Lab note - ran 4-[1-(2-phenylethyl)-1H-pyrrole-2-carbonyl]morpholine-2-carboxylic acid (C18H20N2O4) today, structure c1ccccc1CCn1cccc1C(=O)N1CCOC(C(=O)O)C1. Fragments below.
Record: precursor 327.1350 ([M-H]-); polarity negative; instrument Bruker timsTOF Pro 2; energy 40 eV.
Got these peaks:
66.0344(4.3) [C4H4N-]
91.0301(12.5) [C5H3N2-]
105.0444(7.7) [C6H5N2-]
109.0423(2.2) [C5H5N2O-]
135.0569(100.0) [C7H7N2O-]
181.0539(3.8)
CCS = 176.8
